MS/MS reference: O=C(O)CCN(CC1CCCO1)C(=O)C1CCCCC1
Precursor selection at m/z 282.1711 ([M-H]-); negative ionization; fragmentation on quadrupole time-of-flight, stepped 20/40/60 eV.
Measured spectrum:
# m/e | Relative intensity
126.0928 | 70
172.0984 | 15
192.1393 | 3
210.1505 | 100
282.1719 | 30
Ion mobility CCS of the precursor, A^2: 174.2
